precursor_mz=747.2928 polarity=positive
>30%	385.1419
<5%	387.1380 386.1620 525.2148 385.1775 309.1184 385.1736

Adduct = [2M+Na]+
Formula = C16H22N6O2S
Instrument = Bruker timsTOF Pro 2
Collision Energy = stepped 20/40/60 eV
Ccs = 274.0
